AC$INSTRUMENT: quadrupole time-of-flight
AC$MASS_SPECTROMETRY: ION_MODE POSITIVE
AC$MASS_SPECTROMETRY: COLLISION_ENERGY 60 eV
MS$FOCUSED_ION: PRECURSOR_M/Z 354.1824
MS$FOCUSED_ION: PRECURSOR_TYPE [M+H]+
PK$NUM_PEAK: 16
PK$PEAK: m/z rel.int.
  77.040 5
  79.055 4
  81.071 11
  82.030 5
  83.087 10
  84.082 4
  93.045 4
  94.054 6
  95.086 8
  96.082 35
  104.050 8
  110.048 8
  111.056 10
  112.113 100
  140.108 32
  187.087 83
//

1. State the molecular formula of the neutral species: C20H23N3O3
2. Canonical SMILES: O=C(CN1CCCCCCC1=O)Nc1cnccc1Oc1ccccc1
